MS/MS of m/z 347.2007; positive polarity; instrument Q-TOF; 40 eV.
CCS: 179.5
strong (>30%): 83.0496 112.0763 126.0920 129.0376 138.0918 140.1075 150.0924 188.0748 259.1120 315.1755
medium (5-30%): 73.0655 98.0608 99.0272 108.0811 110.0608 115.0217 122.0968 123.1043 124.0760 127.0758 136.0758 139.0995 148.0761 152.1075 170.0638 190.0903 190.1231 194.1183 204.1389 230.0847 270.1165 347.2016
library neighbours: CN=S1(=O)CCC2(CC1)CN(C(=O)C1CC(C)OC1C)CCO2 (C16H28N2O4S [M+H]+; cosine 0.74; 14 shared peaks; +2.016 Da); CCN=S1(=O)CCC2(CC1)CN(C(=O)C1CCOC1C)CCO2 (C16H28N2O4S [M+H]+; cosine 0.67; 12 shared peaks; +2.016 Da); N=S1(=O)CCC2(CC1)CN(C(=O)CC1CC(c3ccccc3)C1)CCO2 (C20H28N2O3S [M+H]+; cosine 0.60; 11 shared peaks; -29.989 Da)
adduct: [M+H]+
formula: C16H30N2O4S
fragments: 315.1755 C15H27N2O3S+, 188.0748 C8H14NO2S+, 126.0920 C7H12NO+
smiles: CCN=S1(=O)CCC2(CC1)CN(C(=O)CC(C)(C)OC)CCO2
